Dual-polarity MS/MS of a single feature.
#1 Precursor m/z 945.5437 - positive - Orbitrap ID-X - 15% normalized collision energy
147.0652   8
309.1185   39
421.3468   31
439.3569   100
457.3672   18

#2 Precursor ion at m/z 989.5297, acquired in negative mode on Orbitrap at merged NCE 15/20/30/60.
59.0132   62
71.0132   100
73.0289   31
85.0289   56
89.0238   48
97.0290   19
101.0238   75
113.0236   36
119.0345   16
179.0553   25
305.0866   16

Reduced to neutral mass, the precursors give 944.5364 from 945.5437 as [M+H]+; 944.5315 from 989.5297 as [M+HCOO]-.
FORMULA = C48H80O18
FRAGMENTS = from the [M+HCOO]- precursor, 101.0238 C4H5O3-; 89.0238 C3H5O3-; 85.0289 C4H5O2-; 71.0132 C3H3O2-; 59.0132 C2H3O2-
SMILES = CC1OC(OC2C(COC3OC(CO)C(O)C(O)C3O)OC(OC3CCC4(C)C(CCC5(C)C4CC=C4C6CC(C)(C)CCC6(CO)C(O)CC45C)C3(C)CO)C(O)C2O)C(O)C(O)C1O
NAME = Nepasaikosaponin k
